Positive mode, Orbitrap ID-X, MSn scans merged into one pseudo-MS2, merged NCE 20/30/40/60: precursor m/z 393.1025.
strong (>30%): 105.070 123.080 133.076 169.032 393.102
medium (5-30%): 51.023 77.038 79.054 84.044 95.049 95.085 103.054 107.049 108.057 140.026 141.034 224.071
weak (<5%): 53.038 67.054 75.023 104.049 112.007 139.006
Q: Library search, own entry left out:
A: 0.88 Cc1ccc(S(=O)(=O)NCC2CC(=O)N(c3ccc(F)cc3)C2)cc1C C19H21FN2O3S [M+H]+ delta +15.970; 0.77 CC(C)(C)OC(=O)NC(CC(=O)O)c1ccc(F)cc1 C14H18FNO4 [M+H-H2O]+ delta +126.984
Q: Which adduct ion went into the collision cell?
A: [M+H]+
Q: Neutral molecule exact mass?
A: 392.0961
Q: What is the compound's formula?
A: C19H21ClN2O3S
Q: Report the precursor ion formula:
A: C19H22ClN2O3S+
Q: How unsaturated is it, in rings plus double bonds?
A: 10
Q: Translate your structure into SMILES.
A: Cc1ccc(S(=O)(=O)NCC2CC(=O)N(c3ccc(Cl)cc3)C2)c(C)c1
